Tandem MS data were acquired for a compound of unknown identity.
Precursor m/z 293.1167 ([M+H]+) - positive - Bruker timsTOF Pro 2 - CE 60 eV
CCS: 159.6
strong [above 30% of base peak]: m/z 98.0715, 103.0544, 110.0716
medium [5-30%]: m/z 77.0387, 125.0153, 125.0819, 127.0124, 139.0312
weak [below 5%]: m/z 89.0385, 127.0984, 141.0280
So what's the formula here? C14H17ClN4O
Enter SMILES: O=C(CCc1cccc(Cl)c1)NCc1nnc(C)n1C
Name: 3-(3-chlorophenyl)-N-[(4,5-dimethyl-4H-1,2,4-triazol-3-yl)methyl]propanamide
